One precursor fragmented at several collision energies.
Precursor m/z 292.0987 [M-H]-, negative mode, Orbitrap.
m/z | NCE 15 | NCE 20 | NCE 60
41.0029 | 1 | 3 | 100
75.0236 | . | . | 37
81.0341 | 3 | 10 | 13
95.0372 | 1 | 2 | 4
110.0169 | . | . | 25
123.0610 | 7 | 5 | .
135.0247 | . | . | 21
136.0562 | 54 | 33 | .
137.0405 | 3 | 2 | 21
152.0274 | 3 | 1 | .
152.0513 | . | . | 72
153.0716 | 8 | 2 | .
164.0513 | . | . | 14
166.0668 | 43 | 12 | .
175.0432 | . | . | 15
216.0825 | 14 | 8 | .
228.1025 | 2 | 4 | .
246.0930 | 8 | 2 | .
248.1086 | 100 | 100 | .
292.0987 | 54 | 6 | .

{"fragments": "248.1086 C14H15FNO2-, 216.0825 C13H11FNO-, 164.0513 C9H7FNO-, 152.0513 C8H7FNO-, 137.0405 C8H6FO-, 136.0562 C8H7FN-, 135.0247 C8H4FO-, 110.0169 C6H3FO-", "formula": "C15H16FNO4", "smiles": "Fc1cc(C(C)NCc2ccc(C(=O)O)o2)ccc1OC", "name": "5-({[1-(3-fluoro-4-methoxyphenyl)ethyl]amino}methyl)furan-2-carboxylic acid"}
